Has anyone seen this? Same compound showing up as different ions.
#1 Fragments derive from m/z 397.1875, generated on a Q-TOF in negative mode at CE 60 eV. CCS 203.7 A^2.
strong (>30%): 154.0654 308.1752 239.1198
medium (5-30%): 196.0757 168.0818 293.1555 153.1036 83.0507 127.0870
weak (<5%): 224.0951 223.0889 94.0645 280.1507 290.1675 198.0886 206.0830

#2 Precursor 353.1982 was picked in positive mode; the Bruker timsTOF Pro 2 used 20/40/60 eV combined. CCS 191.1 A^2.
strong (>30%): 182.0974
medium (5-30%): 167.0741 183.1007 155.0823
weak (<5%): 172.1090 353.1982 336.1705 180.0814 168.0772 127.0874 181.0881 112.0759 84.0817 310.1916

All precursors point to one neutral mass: 352.1893 from 397.1875 as [M+HCOO]-, 352.1909 from 353.1982 as [M+H]+.
Elemental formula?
C20H24N4O2
Dominant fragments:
from the [M+HCOO]- precursor, 308.1752 C19H22N3O-, 239.1198 C15H15N2O-, 196.0757 C13H10NO-, 168.0818 C12H10N-, 154.0654 C11H8N-
Give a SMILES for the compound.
CC(NC(=O)C1CCCN(C(N)=O)C1)c1ccc(-c2cccnc2)cc1
